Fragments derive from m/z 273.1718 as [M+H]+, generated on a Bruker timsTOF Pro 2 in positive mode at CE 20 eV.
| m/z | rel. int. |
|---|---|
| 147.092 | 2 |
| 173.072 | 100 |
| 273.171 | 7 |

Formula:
C15H20N4O
Suggested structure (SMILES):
C1CCC(N)CN1C(=O)c1cnn2c(C)c(C)ccc12
Which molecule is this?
1-{6,7-dimethylpyrazolo[1,5-a]pyridine-3-carbonyl}piperidin-3-amine
